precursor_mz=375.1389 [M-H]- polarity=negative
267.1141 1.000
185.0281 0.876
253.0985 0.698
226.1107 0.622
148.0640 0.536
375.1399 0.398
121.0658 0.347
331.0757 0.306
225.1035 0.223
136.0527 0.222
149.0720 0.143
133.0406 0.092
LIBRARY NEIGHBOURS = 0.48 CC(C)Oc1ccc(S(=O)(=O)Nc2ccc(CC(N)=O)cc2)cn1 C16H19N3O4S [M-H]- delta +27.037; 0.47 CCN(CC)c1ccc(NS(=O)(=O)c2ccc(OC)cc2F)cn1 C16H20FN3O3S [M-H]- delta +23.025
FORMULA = C19H24N2O4S
FRAGMENTS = 185.0281 C8H9O3S-; 148.0640 C8H8N2O-; 121.0658 C8H9O-
GROUPS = amide, aniline nitrogen, sulfonamide, benzene ring
SMILES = CCCOc1cc(C)c(C)cc1S(=O)(=O)Nc1ccc(NC(C)=O)cc1
INSTRUMENT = Bruker timsTOF Pro 2
COLLISION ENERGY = 40 eV
CCS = 194.0
